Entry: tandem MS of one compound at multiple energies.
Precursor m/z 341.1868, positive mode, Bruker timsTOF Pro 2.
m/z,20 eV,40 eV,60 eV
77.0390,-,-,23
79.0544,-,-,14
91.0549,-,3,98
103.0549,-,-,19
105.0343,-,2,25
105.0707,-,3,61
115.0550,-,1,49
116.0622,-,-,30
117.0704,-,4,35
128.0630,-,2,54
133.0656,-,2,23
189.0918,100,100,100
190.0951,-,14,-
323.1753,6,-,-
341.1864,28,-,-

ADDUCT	[M+H]+
FRAGMENTS	189.0918 C12H13O2+; 133.0656 C9H9O+; 128.0630 C10H8+; 117.0704 C9H9+; 116.0622 C9H8+; 115.0550 C9H7+; 105.0707 C8H9+; 105.0343 C7H5O+
FORMULA	C20H24N2O3
SMILES	O=C(NCc1noc2c1CCCC2)c1ccc(C2CCOCC2)cc1
